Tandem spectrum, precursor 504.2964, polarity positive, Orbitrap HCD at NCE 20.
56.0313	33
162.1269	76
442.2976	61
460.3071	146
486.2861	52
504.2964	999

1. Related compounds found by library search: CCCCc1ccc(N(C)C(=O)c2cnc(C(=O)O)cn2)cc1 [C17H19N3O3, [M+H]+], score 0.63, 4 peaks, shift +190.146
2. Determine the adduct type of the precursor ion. [M+H]+
3. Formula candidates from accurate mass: C26H41ClF3N3O (+0.2 ppm), C29H37N5O3 (-1.0 ppm), C21H39ClFN9O2 (-1.6 ppm), C20H46ClN5O5S (-3.4 ppm); 64 CHNOPSFCl formulas within 5 ppm
4. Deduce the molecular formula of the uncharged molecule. C29H37N5O3
5. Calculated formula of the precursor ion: C29H38N5O3+
6. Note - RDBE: 14
7. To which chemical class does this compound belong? Triazolopyrimidines
8. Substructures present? lactone; pyridine; pyrimidine
9. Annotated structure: CCc1cc(CCC2(C3CCCC3)CC(O)=C(Cc3nc4nc(C)cc(C)n4n3)C(=O)O2)cc(CC)n1
10. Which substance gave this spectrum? Filibuvir
